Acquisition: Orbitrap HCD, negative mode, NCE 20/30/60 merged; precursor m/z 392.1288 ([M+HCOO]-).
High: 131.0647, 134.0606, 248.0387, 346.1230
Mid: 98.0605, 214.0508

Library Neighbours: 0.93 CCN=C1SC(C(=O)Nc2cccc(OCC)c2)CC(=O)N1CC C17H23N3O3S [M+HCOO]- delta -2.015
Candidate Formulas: C17H21N3O3S (+0.7 ppm), C12H24F3N3OS2 (-2.0 ppm), C18H14FN7 (+3.2 ppm), C11H22N7O2PS (+3.6 ppm), C13H20F2N5O2P (-4.8 ppm); 37 CHNOPSFCl formulas within 5 ppm
Formula: C17H21N3O3S
Neutral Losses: CH2O2 (formic acid from the adduct) to 346.1230
Smiles: CCN=C1SC(CC(=O)Nc2ccc(C(C)=O)cc2)C(=O)N1CC
